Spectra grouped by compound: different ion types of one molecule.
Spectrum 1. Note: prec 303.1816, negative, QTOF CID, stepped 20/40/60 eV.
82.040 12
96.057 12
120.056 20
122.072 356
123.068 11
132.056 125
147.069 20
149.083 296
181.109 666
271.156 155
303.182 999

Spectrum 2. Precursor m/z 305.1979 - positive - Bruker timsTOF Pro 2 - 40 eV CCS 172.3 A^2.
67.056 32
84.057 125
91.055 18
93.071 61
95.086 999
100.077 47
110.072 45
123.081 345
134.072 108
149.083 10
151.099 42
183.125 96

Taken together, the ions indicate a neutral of 304.1889 from 303.1816 as [M-H]-; 304.1906 from 305.1979 as [M+H]+.
formula: C16H24N4O2
fragments: from the [M-H]- precursor, 271.156 C15H19N4O-; 181.109 C8H13N4O-; 149.083 C7H9N4-; 132.056 C7H6N3-; 122.072 C6H8N3-
smiles: COC1CC(c2nc(C)n[nH]2)N(C(=O)C(C)=C2CCCC2)C1
